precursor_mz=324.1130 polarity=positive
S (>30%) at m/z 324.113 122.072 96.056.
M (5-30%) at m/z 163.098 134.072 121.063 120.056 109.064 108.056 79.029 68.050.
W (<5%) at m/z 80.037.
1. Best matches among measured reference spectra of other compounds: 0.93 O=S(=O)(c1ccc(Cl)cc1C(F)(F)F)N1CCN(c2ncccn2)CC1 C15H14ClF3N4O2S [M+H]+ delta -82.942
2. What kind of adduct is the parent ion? [M+H]+
3. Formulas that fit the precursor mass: C13H17N5O3S (+1.6 ppm), C9H19F2NO9 (+9.1 ppm), C9H19ClN7O2P (+9.6 ppm), C17H19ClFNO2 (-9.6 ppm); 56 CHNOPSFCl formulas within 10 ppm
4. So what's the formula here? C13H17N5O3S
5. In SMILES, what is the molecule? n1oc(C)c(S(=O)(=O)N2CCN(c3ncccn3)CC2)c1C
6. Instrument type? Bruker timsTOF Pro 2
7. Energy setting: 20/40/60 eV combined
8. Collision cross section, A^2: 168.7
